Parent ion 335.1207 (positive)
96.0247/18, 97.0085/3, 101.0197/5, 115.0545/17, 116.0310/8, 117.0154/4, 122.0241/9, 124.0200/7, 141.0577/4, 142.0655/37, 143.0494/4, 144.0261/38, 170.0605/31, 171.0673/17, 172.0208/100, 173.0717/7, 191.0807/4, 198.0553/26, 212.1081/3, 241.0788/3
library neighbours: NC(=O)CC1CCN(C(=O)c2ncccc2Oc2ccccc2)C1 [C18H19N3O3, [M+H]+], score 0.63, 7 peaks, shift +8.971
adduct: [M+H]+
candidate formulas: C17H16F2N2O3 (+1.6 ppm), C13H25Cl2FO4 (+6.1 ppm), C10H13F3N8O2 (+6.2 ppm), C10H22O12 (+6.9 ppm), C23H14N2O (+8.4 ppm); 73 CHNOPSFCl formulas within 10 ppm
formula: C17H16F2N2O3
precursor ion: C17H17F2N2O3+
rdbe: 10
smiles: O=C(c1ccnc(OC(F)F)c1)N1CCC(Oc2ccccc2)C1
instrument: Bruker timsTOF Pro 2
collision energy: 40 eV
ccs: 175.8
